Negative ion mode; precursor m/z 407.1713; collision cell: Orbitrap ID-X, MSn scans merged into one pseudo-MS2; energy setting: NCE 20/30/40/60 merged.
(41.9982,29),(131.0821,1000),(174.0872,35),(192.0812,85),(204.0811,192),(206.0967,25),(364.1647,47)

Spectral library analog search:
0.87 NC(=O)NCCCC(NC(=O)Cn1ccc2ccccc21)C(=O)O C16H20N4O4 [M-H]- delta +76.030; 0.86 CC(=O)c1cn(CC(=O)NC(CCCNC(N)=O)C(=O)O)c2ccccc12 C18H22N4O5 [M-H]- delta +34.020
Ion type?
[M-H]-
What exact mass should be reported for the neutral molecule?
408.1798
Formula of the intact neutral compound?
C22H24N4O4
Degree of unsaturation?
13
Name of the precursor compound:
EiM08-07336
Enter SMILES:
NC(=O)NCCCC(NC(=O)Cn1c(-c2ccccc2)cc2ccccc21)C(=O)O
